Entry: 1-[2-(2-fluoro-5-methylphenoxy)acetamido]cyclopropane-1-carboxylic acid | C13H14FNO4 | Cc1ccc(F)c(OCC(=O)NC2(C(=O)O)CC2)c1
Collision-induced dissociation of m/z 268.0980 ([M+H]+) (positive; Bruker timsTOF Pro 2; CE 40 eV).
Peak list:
> 68.0510(8) = C4H6N+
> 91.0543(18) = C7H7+
> 97.0529(100) = C5H7NO+
> 105.0703(9) = C8H9+
> 109.0450(24) = C7H6F+
> 111.0613(16) = C7H8F+
> 118.0651(10) = C8H8N+
> 131.0510(11)
> 137.0511(10)
> 137.0749(11)
> 139.0561(68) = C8H8FO+
> 177.0941(11)
